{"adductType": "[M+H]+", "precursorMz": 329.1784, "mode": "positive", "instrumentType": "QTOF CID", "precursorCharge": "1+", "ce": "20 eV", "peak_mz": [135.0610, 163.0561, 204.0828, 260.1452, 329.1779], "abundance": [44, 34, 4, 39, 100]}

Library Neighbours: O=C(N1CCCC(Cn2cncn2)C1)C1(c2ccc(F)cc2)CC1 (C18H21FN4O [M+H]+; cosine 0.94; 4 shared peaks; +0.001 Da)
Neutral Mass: 328.1699
Candidate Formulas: C18H21FN4O (+3.6 ppm), C10H25FN6O3S (+5.6 ppm), C15H27F3O2S (+8.3 ppm); 37 CHNOPSFCl formulas within 10 ppm
Formula: C18H21FN4O
Fragments: 260.1452 C16H19FNO+, 163.0561 C10H8FO+, 135.0610 C9H8F+
Groups: amide, benzene ring, piperidine, aryl fluoride
Smiles: c1(C2(C(=O)N3CCCC(Cn4cncn4)C3)CC2)cccc(F)c1
